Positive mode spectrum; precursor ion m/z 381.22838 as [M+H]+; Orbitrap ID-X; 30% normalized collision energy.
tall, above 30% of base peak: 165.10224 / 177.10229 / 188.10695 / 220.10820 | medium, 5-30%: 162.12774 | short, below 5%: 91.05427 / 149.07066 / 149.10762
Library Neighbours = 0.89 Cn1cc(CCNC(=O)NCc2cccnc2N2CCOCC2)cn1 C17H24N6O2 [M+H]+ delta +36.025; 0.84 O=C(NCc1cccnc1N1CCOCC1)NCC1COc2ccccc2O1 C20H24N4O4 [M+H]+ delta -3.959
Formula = C22H28N4O2
Fragments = 220.10820 C11H14N3O2+, 188.10695 C12H14NO+, 177.10229 C10H13N2O+, 165.10224 C9H13N2O+, 162.12774 C11H16N+
Smiles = c1ccccc1CC1CCCN1C(=O)NCc1cccnc1N1CCOCC1
